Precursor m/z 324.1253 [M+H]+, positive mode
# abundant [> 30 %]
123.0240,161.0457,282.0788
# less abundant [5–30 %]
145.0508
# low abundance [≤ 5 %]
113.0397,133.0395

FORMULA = C17H14FN5O
FRAGMENTS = 282.0788 C14H9FN5O+
NAME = 6-[5-(4-FLUOROPHENYL)-1,2,4-OXADIAZOL-3-YL]-1-(PROPAN-2-YL)-1H-1,2,3-BENZOTRIAZOLE
SMILES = c1cc(F)ccc1-c1nc(-c2ccc3nnn(C(C)C)c3c2)no1
INSTRUMENT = Orbitrap ID-X
COLLISION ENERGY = NCE 60%
